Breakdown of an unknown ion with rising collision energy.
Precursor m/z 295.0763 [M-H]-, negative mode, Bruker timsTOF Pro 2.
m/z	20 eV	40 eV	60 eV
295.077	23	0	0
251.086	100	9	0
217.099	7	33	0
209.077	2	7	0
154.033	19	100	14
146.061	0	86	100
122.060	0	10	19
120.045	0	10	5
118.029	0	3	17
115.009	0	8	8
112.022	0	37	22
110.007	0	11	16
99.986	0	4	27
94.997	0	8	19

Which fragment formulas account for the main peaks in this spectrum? 251.086 C12H15N2O2S-, 154.033 C7H8NOS-, 112.022 C5H6NS-, 110.007 C5H4NS-, 94.997 C5H3S-. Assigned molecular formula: C13H16N2O4S. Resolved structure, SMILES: CC(=O)NCc1ccc(C(=O)N2CCCC2C(=O)O)s1.
